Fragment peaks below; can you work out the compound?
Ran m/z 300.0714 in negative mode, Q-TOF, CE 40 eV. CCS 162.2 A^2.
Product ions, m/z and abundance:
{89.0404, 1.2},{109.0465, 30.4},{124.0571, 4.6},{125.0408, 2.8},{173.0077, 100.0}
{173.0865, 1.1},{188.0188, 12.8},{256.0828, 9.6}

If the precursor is [M-H]-, then M = 300.0714 + 1.0073 = 301.0787 Da.
Mass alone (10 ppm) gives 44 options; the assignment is C13H16FNO4S, error +0.9 ppm, RDBE 6.
Interpretation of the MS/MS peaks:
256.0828 C12H15FNO2S-, loss of carbon dioxide (CO2)
188.0188 C7H7FNO2S-, loss of C6H8O2
173.0077 C7H6FO2S-, loss of C6H9NO2
109.0465 C7H6F-, loss of C6H9NO4S
Product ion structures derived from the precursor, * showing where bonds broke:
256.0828 *C1CN(S(=O)(=O)c2cc(C)cc(F)c2)CC1C
188.0188 *N(*)S(=O)(=O)c1cc(C)cc(F)c1
173.0077 *S(=O)(=O)c1cc(C)cc(F)c1
109.0465 *c1cc(C)cc(F)c1
The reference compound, Cc1cc(F)cc(S(=O)(=O)N2CC(C)C(C(=O)O)C2)c1, has the formula C13H16FNO4S.
